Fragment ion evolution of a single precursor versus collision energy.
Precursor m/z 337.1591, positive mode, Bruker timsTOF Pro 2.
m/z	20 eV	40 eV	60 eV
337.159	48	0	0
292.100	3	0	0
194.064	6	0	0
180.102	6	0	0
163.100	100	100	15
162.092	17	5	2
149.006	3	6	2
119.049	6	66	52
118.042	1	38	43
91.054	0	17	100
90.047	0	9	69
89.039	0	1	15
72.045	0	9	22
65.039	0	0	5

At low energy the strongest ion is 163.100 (C10H13NO+), but at high energy 91.054 (C7H7+) outgrows it.
What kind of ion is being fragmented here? [M+H]+. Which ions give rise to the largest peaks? 163.100 C10H13NO+; 162.092 C10H12NO+; 119.049 C8H7O+; 118.042 C8H6O+; 91.054 C7H7+; 90.047 C7H6+; 89.039 C7H5+; 72.045 C3H6NO+. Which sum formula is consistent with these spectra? C17H24N2O3S. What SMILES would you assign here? CN(C)C(=O)c1cccc(CS(=O)CC(=O)NC2CCCC2)c1. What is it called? 3-{[(cyclopentylcarbamoyl)methanesulfinyl]methyl}-N,N-dimethylbenzamide.
